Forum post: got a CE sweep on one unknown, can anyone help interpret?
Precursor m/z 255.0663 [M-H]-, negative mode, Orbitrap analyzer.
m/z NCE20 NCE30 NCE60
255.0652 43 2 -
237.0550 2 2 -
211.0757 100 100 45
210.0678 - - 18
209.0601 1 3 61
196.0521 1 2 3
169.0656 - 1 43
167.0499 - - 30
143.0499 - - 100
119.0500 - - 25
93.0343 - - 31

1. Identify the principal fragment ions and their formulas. 211.0757 C14H11O2-, 210.0678 C14H10O2-, 209.0601 C14H9O2-, 119.0500 C8H7O-, 93.0343 C6H5O-
2. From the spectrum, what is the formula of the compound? C15H12O4
3. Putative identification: Hydrangenol
4. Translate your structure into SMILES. O=C1OC(c2ccc(O)cc2)Cc2cccc(O)c21
